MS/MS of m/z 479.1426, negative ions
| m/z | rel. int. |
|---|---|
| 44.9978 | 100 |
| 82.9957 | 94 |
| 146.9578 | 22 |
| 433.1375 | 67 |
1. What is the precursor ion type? [M+HCOO]-
2. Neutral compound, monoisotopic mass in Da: 434.1446
3. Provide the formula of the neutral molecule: C20H26N4O3S2
4. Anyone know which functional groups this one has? amide; sulfonamide; pyridine; piperidine; thiophene
5. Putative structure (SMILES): O=C(NC1CCN(c2ccccn2)CC1)C1CCCCN1S(=O)(=O)c1cccs1
6. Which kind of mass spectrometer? Orbitrap ID-X
7. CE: NCE 15/20/60 merged
